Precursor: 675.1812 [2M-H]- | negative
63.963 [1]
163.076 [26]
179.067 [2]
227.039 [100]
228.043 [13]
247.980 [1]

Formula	C15H18N2O5S
Smiles	Cc1noc(C)c1NS(=O)(=O)c1cc(C(=O)O)ccc1C(C)C
Instrument	Bruker timsTOF Pro 2
Collision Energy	60 eV
Ccs	243.9
